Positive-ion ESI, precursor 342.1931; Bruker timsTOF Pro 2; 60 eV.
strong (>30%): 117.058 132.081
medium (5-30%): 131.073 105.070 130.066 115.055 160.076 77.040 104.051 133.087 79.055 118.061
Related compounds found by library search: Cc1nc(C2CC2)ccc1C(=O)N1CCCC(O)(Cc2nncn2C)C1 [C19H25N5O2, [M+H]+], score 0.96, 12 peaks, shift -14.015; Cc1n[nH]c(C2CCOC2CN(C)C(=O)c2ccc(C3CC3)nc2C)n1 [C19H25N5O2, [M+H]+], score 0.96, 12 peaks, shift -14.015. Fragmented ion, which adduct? [M+H]+. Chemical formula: C18H23N5O2. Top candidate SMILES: Cc1nc(C2CC2)ccc1C(=O)N(C)CC1OCCC1c1ncn[nH]1.
